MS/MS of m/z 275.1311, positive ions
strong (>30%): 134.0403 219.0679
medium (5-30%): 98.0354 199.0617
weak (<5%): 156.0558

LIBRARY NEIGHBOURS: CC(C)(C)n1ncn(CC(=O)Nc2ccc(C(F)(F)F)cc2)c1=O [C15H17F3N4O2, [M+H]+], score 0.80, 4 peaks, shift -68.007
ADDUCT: [M+H]+
NEUTRAL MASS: 274.1230
FORMULA: C14H15FN4O
PRECURSOR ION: C14H16FN4O+
NEUTRAL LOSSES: C4H8 (butene) to 219.0679
SMILES: CC(C)(C)n1ncn(Cc2ccc(F)c(C#N)c2)c1=O
INSTRUMENT: Bruker timsTOF Pro 2
COLLISION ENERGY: 20 eV
CCS: 230.7
